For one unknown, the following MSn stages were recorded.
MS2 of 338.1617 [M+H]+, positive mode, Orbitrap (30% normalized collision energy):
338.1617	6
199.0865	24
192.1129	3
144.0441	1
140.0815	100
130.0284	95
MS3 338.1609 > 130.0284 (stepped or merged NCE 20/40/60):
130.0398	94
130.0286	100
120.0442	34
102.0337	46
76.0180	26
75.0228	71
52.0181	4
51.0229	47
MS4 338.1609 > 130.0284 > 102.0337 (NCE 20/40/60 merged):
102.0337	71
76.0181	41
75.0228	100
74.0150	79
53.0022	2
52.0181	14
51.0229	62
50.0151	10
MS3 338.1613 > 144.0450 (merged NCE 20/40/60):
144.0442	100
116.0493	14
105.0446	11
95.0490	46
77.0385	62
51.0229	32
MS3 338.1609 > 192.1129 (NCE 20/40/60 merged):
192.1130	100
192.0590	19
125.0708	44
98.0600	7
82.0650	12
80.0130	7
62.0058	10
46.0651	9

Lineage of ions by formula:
C18H20N5O2+ -(C10H16N4O)-> C8H4NO+ -(CO)-> C7H4N+
C18H20N5O2+ -(C9H14N4O)-> C9H6NO+
C18H20N5O2+ -(C8H6N2O)-> C10H14N3O+
Elemental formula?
C18H19N5O2
Connectivity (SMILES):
CN(C)c1ccc(OC2CCN(C(=O)c3cccc(C#N)c3)C2)nn1
